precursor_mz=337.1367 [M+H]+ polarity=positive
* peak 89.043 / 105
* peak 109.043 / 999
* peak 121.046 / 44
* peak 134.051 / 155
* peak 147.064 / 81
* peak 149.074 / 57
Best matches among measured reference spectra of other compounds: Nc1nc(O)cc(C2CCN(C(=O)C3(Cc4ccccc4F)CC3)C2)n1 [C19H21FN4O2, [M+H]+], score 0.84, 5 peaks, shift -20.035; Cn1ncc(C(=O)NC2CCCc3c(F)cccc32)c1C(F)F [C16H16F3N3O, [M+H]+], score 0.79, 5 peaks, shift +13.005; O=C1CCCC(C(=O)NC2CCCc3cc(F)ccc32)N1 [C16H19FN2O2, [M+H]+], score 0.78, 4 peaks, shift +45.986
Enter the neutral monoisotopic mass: 336.1308
Which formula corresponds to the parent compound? C17H21FN2O2S
Elemental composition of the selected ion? C17H22FN2O2S+
Enter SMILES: CN(C)C(=O)C1CSCN1C(=O)C1(Cc2ccccc2F)CC1
Which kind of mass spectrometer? Bruker timsTOF Pro 2
CE: 60 eV
CCS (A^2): 167.4
